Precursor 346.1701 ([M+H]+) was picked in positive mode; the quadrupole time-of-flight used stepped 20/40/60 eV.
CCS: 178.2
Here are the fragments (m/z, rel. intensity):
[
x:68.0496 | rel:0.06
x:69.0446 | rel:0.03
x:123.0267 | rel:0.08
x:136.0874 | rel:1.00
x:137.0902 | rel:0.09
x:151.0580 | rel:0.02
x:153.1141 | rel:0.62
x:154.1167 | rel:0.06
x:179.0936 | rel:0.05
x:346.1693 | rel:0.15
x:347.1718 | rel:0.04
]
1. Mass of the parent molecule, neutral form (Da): 345.1623
2. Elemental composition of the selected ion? C17H24N5OS+
3. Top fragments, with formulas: 179.0936 C8H11N4O+, 153.1141 C7H13N4+, 136.0874 C7H10N3+, 123.0267 C7H7S+, 68.0496 C4H6N+
4. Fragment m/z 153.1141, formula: C7H13N4+
5. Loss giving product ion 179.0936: C9H13NS
6. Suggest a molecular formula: C17H23N5OS
7. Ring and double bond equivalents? 9
8. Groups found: urea; thioether; benzene ring
9. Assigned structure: Cc1ccc(SCCNC(=O)NC2CCCn3nc(C)nc32)cc1
